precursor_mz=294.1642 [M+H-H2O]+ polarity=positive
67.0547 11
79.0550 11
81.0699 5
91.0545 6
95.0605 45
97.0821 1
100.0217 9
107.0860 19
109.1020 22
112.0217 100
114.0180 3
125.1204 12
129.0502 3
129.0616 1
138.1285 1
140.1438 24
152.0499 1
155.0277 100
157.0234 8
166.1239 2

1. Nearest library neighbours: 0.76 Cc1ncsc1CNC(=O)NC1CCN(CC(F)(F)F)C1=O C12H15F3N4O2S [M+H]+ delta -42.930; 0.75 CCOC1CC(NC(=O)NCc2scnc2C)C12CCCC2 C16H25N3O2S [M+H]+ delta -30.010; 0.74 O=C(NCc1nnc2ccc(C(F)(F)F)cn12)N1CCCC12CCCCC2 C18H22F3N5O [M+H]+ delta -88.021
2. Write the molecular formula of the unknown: C15H25N3O2S
3. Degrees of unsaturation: 5
4. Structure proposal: C1CCCC(O)(CN(C)C(=O)NCCc2nccs2)CC1
5. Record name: 1-[(1-hydroxycycloheptyl)methyl]-1-methyl-3-[2-(1,3-thiazol-2-yl)ethyl]urea
6. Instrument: Bruker timsTOF Pro 2
7. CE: 40 eV
8. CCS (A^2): 171.3
